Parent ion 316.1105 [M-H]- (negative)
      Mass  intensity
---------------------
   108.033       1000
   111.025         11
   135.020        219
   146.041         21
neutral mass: 317.1176
candidate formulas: C16H16FN3O3 (+0.7 ppm), C10H17FN7O2P (+3.9 ppm), C14H13F2N7 (-7.2 ppm), C10H21ClFN3O5 (+7.6 ppm); 52 CHNOPSFCl formulas within 10 ppm
formula: C16H16FN3O3
smiles: CCC(=O)NCC(=O)Nc1ccc(Oc2ccc(F)cc2)cn1
instrument: Bruker timsTOF Pro 2
collision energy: 60 eV
ccs: 193.6
